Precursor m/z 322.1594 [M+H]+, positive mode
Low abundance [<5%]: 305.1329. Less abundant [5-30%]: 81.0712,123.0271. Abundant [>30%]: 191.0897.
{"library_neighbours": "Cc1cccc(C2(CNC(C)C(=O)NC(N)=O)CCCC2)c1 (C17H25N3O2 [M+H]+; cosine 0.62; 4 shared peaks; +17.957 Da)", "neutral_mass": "321.1511", "formula": "C16H23N3O2S", "precursor_ion": "C16H24N3O2S+", "neutral_losses": "H3N (ammonia) to 305.1329", "rdbe": "7", "groups": "amide, imide, secondary amine, urea, thioether, benzene ring", "smiles": "c1(SC2(CNC(C)C(=O)NC(N)=O)CCCC2)ccccc1", "instrument": "Bruker timsTOF Pro 2", "collision_energy": "20 eV", "ccs": "176.7"}
